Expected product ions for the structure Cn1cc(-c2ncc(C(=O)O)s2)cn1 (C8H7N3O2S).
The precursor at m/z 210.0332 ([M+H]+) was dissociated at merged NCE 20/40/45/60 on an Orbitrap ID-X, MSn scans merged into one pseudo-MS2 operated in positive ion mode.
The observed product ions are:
strong (>30%): 210.033
medium (5-30%): 169.007 153.996 125.017 110.006 98.006 58.995 42.034
weak (<5%): 183.022 166.043 141.996 139.032 124.009 116.016 86.006
